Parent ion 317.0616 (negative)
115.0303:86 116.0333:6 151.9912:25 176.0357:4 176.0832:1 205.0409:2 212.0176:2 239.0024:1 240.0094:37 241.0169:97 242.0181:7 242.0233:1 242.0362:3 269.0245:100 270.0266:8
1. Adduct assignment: [M-H]-
2. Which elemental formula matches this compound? C15H12ClFN4O
3. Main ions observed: 269.0245 C13H6ClN4O-, 151.9912 C7H3ClNO-, 115.0303 C7H3N2-
4. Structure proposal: C(=O)(Nc1cccc(Cl)c1F)c1ccc2c(c1)nnn2CC
5. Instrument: Bruker timsTOF Pro 2
6. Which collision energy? 40 eV
7. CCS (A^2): 174.5
